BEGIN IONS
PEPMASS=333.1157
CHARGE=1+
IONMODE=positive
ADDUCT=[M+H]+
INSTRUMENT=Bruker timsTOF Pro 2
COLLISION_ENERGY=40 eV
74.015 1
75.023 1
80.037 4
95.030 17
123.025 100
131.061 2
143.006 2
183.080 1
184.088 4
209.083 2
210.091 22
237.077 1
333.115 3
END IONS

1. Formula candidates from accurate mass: C17H18FN2O2P (-1.7 ppm), C19H13FN4O (+3.3 ppm), C14H13F5N4 (+7.2 ppm); 74 CHNOPSFCl formulas within 10 ppm
2. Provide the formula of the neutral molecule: C19H13FN4O
3. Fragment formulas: 123.025 C7H4FO+; 95.030 C6H4F+
4. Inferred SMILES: c1cc(C(=O)Nc2c(-c3ccccc3)nc3ncccn23)ccc1F
5. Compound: 4-fluoro-N-{2-phenylimidazo[1,2-a]pyrimidin-3-yl}benzamide
